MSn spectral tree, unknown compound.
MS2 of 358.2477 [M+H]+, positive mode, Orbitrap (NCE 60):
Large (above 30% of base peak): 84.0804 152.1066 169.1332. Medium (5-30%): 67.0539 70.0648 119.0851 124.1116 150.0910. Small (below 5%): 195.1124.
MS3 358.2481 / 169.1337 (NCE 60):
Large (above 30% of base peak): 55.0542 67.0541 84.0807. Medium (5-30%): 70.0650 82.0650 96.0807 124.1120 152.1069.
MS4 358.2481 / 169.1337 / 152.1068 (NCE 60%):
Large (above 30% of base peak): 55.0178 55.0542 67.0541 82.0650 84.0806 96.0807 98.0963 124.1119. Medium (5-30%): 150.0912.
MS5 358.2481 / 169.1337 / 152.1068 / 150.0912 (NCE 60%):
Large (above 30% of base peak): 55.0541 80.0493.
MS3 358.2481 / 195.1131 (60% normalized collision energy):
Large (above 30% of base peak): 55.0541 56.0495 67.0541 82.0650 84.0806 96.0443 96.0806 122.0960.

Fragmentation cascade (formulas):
C21H32N3O2+, minus C12H15NO gives C9H17N2O+, minus H3N gives C9H14NO+, minus H2 gives C9H12NO+
C21H32N3O2+, minus C11H17N gives C10H15N2O2+
Formula: C21H31N3O2
Smiles: Cc1cc(C)cc(CC(C)NC(=O)N2CCCCC2C2CNC(=O)C2)c1
